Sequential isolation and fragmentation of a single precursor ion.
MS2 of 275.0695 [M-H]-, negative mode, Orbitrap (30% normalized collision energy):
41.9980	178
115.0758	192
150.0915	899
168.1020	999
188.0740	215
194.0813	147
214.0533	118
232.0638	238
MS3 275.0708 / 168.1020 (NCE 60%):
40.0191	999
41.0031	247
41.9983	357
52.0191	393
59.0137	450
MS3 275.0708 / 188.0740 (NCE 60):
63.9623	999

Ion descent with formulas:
C10H15N2O5S-, minus CHNO3S gives C9H14NO2-
C10H15N2O5S-, minus C2HNO3 gives C8H14NO2S-
Which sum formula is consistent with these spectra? C10H16N2O5S
Any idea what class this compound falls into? Organoheterocyclic compounds / Biotin and derivatives
Best-matching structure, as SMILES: O=C(O)CCCCC1C2NC(=O)NC2CS1(=O)=O
Name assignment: Biotin sulfone
